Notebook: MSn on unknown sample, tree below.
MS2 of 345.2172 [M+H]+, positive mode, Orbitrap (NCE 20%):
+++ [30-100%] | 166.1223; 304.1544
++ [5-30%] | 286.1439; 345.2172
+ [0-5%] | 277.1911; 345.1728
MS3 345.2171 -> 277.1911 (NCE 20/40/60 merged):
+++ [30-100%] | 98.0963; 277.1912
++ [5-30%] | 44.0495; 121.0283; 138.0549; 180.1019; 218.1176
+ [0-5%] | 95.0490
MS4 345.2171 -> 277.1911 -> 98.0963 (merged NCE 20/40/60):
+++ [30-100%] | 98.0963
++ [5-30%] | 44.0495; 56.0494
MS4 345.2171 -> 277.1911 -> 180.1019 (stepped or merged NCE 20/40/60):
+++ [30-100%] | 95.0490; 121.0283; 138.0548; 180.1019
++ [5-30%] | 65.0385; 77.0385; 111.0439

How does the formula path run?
C20H29N2O3+ -(C4H4O)-> C16H25N2O2+ -(C10H13NO2)-> C6H12N+
C20H29N2O3+ -(C4H4O)-> C16H25N2O2+ -(C6H11N)-> C10H14NO2+
formula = C20H28N2O3
smiles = CC(C)NC(=O)c1ccc(OCC2CCCN(C(=O)C3CC3)C2)cc1
name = 4-[(1-CYCLOPROPANECARBONYLPIPERIDIN-3-YL)METHOXY]-N-(PROPAN-2-YL)BENZAMIDE
